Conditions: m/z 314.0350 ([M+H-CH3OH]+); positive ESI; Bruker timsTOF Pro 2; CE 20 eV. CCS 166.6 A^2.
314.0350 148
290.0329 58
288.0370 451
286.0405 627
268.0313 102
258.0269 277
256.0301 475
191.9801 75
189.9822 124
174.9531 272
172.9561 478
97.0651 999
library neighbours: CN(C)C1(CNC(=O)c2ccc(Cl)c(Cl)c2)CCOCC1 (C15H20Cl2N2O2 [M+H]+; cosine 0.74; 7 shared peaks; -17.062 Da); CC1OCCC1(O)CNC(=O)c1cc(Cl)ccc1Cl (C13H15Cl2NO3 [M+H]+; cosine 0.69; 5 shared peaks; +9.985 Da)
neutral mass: 345.0535
formula: C15H17Cl2NO4
rdbe: 7
groups: ester, amide, methoxy, benzene ring, aryl chloride
smiles: C1CC(CNC(=O)c2cc(Cl)ccc2Cl)(C(=O)OC)CCO1
